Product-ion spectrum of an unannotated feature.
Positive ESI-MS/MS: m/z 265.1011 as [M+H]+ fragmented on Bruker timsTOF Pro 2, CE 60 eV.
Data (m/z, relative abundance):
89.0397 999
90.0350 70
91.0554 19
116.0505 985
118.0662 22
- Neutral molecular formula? C13H16N2O2S
- SMILES: N#Cc1ccccc1CN1CCCS(=O)(=O)CC1
